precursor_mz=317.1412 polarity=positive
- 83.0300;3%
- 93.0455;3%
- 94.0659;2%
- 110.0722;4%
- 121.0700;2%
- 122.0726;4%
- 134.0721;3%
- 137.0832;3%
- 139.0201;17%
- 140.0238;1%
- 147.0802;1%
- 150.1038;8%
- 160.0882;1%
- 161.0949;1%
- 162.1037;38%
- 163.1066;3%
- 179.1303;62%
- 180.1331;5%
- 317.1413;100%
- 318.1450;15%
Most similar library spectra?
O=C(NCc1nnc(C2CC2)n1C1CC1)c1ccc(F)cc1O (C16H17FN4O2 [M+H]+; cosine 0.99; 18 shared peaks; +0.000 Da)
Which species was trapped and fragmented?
[M+H]+
Formula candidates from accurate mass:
C10H25ClN4O3S (+1.1 ppm), C16H17FN4O2 (+1.2 ppm), C19H16N4O (+4.8 ppm), C19H24S2 (+6.3 ppm), C18H20O5 (+9.0 ppm); 47 CHNOPSFCl formulas within 10 ppm
So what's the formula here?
C16H17FN4O2
Product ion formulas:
139.0201 C7H4FO2+
In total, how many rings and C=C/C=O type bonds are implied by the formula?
10
What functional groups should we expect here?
amide; phenol; benzene ring; aryl fluoride
What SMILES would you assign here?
c1cc(O)c(C(=O)NCc2nnc(C3CC3)n2C2CC2)c(F)c1
MS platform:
Bruker timsTOF Pro 2
Energy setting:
20/40/60 eV combined
CCS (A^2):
174.1
